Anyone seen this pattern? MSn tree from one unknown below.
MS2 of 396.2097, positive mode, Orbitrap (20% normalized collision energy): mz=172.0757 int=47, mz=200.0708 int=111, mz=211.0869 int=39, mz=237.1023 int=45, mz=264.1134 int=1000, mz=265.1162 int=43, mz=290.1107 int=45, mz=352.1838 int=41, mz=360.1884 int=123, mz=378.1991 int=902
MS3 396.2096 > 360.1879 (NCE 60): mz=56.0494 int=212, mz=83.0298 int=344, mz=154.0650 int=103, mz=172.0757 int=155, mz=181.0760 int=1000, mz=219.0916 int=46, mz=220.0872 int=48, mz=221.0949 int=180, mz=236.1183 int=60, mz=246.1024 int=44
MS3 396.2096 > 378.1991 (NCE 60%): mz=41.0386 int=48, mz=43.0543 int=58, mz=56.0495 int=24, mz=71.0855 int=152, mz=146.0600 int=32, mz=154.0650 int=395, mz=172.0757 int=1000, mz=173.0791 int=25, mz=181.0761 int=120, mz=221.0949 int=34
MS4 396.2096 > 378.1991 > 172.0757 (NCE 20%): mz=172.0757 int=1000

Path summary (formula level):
C21H27BN3O4+ -(H4O2)-> C21H23BN3O2+
C21H27BN3O4+ -(H2O)-> C21H25BN3O3+
{"adduct": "[M+H-H2O]+", "formula": "C21H28BN3O5", "class": "Organic acids and derivatives > Carboxylic acids and derivatives > Amino acids, peptides, and analogues", "smiles": "n1c(C(=O)NC(C(=O)NC(CC(C)C)B(O)O)C(C)O)cccc1-c1ccccc1", "name": "Delanzomib"}
